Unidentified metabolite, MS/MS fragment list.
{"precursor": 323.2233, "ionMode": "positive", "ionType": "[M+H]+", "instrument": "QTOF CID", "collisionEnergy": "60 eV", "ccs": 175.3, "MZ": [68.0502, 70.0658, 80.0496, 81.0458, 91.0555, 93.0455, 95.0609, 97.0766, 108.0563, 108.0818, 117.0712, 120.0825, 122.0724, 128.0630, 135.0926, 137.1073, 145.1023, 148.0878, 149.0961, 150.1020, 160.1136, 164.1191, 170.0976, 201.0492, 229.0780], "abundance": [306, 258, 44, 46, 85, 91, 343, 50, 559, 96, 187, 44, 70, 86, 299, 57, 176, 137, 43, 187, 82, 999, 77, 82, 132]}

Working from [M+H]+: M = 323.2233 - 1.0073 = 322.2160 Da.
10 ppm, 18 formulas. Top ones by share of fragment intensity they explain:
C20H26N4 +0.9 ppm, 91%
C17H27FN4O -2.7 ppm, 89%
C19H31ClN2 -4.8 ppm, 48%
C17H30N4S -9.6 ppm, 89%
Candidate C20H26N4 preferred (+0.9 ppm, RDBE 10); candidates such as C17H30N4S achieve the same coverage only with more heteroatom kinds.
With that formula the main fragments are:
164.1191 C9H14N3+, loss of C11H13N
150.1020 C8H12N3+, loss of C12H15N
148.0878 C8H10N3+, loss of C12H17N
145.1023 C11H13+, loss of C9H14N4
117.0712 C9H9+, loss of C11H18N4
108.0563 C5H6N3+, loss of C15H21N
95.0609 C5H7N2+, loss of C15H20N2
70.0658 C4H8N+, loss of C16H19N3; pyrrolinium (proline/pyrrolidine immonium)
68.0502 C4H6N+, loss of C16H21N3
Likely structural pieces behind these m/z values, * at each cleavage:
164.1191 *Cc1cnc(N2CCCC2)nc1
150.1020 *c1cnc(N2CCCC2)nc1
148.0878 *c1cnc(N2CCCC2)nc1
145.1023 *C1CCCCc2ccccc21
The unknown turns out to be N-{[2-(pyrrolidin-1-yl)pyrimidin-5-yl]methyl}-6,7,8,9-tetrahydro-5H-benzo[7]annulen-5-amine; its formula is C20H26N4 and its SMILES is c1ccc2c(c1)CCCCC2NCc1cnc(N2CCCC2)nc1.
